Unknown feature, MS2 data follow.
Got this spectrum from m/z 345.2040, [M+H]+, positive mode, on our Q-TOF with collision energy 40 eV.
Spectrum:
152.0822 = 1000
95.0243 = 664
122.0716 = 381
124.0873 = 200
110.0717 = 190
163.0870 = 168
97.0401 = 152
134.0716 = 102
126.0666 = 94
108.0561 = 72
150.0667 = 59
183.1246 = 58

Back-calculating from [M+H]+, 345.2040 - 1.0073 yields a neutral mass of 344.1967 Da.
Within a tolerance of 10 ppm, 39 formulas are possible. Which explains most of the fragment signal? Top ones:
C17H24N6O2 +1.9 ppm, 100%
C12H25ClN10 +4.4 ppm, 100%
C12H22F2N10 -8.6 ppm, 100%
C15H23F3N6 +9.0 ppm, 100%
Fragment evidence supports C17H24N6O2 and C12H25ClN10 equally; accepted formula C17H24N6O2 at +1.9 ppm with RDBE 9.
Subformula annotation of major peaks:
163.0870 C9H11N2O+, loss of C8H14N4O
152.0822 C7H10N3O+, loss of C10H15N3O
134.0716 C7H8N3+, loss of C10H17N3O2
126.0666 C5H8N3O+, loss of C12H17N3O
124.0873 C6H10N3+, loss of C11H15N3O2
122.0716 C6H8N3+, loss of C11H17N3O2
110.0717 C5H8N3+, loss of C12H17N3O2
97.0401 C4H5N2O+, loss of C13H20N4O
95.0243 C4H3N2O+, loss of C13H22N4O
Conclusion: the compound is CN(CC1OCCC1c1ncn[nH]1)C(=O)c1ccnn1CC1CCC1, formula C17H24N6O2.
